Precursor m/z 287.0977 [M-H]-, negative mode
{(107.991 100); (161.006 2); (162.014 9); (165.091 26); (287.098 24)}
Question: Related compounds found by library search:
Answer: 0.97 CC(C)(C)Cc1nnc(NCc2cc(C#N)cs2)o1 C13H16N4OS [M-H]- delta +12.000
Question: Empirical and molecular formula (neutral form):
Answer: C14H16N4OS
Question: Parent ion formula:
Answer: C14H15N4OS-
Question: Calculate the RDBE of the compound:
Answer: 9
Question: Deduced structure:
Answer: c1sc(CNc2nnc(C3CCCCC3)o2)cc1C#N
Question: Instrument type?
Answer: Bruker timsTOF Pro 2
Question: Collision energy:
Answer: 20/40/60 eV combined
Question: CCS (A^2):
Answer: 176.2
